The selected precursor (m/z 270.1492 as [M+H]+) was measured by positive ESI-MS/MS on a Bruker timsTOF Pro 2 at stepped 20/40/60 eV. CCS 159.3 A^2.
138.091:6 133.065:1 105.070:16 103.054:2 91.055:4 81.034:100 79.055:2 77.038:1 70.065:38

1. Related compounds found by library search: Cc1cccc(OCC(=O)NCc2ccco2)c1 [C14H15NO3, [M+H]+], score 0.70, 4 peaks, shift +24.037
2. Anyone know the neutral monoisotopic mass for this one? 269.1416
3. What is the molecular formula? C17H19NO2
4. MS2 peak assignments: 105.070 C8H9+, 81.034 C5H5O+, 70.065 C4H8N+
5. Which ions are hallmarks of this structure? 91.055 = benzyl/tropylium
6. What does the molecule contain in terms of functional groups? amide, benzene ring, furan
7. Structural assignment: O=C(CCc1ccccc1)N(Cc1ccco1)C1CC1
